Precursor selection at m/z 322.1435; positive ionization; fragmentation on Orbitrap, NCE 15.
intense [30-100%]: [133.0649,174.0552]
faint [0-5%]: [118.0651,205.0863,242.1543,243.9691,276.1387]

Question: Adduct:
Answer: [M+H]+
Question: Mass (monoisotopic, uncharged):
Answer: 321.1365
Question: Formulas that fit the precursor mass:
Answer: C18H21F2NS (-0.2 ppm), C20H19NO3 (-0.8 ppm), C11H21FN5O3P (-1.2 ppm), C15H28ClNS2 (+3.3 ppm), C15H22F3NOS (-3.7 ppm); 21 CHNOPSFCl formulas within 5 ppm
Question: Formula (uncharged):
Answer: C20H19NO3
Question: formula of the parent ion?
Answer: C20H20NO3+
Question: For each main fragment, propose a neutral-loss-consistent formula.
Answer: 276.1387 C19H18NO+; 174.0552 C10H8NO2+; 133.0649 C9H9O+
Question: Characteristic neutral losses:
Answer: CH2O2 (formic acid (or H2O + CO)) to 276.1387
Question: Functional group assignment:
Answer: carboxylic acid, ketone, benzene ring, indole
Question: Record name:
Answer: Auxinole
Question: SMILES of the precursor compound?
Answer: Cc1ccc(C(=O)CC(C(=O)O)c2c[nH]c3ccccc23)c(C)c1
